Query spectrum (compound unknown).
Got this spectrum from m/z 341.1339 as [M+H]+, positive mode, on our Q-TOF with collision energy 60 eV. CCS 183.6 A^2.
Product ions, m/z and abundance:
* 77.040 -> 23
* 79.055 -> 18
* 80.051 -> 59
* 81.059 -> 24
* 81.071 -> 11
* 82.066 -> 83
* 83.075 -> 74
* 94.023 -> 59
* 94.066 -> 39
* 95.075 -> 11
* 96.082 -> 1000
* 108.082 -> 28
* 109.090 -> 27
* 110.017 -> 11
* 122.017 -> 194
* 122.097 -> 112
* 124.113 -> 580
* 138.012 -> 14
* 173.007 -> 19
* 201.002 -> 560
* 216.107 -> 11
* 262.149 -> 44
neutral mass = 340.1257
fragments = 262.149 C15H19FN2O+; 201.002 C8H6FO3S+; 124.113 C8H14N+; 122.017 C7H3FO+; 96.082 C6H10N+; 94.023 C6H3F+; 83.075 C5H9N+; 82.066 C5H8N+
formula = C16H21FN2O3S
smiles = CS(=O)(=O)c1ccc(F)c(C(=O)NC2CCN3CCCCC23)c1
